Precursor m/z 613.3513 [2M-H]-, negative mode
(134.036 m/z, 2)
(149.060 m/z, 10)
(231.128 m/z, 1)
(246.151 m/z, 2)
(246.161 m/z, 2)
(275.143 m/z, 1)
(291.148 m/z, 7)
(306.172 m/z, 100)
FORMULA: C17H25NO4
FRAGMENTS: 306.172 C17H24NO4-, 149.060 C9H9O2-
RDBE: 6
GROUPS: carboxylic acid; methoxy; tertiary amine; benzene ring; piperidine
SMILES: COc1ccc(CCC2CCCCN2CC(=O)O)cc1OC
NAME: 2-{2-[2-(3,4-dimethoxyphenyl)ethyl]piperidin-1-yl}acetic acid
INSTRUMENT: Bruker timsTOF Pro 2
COLLISION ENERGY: 60 eV
CCS: 248.4
